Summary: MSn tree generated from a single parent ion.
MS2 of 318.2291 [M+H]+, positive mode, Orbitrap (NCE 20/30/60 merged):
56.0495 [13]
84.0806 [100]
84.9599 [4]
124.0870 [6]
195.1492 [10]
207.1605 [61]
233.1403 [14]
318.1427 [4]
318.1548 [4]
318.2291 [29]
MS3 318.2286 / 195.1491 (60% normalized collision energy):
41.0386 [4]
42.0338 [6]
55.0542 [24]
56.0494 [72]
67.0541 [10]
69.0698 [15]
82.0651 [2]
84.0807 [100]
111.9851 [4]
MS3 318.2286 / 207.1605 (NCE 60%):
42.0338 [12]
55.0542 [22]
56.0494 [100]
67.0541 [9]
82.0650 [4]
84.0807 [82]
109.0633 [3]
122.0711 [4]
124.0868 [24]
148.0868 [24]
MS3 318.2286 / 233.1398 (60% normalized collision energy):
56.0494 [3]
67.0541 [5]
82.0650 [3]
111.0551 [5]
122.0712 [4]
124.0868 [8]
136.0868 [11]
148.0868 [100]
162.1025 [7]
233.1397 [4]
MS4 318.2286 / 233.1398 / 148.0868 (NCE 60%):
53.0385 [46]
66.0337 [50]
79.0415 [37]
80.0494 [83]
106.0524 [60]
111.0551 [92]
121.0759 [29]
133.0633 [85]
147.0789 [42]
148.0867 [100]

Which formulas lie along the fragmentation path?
C17H28N5O+, minus C6H9N3 gives C11H19N2O+
C17H28N5O+, minus C6H9NO gives C11H19N4+
C17H28N5O+, minus C5H11N gives C12H17N4O+, minus C4H7NO gives C8H10N3+
formula	C17H27N5O
smiles	Cc1cnc(N(C)C2CCCN(C(=O)NC3CCCC3)C2)nc1
name	N-cyclopentyl-3-[methyl(5-methylpyrimidin-2-yl)amino]piperidine-1-carboxamide
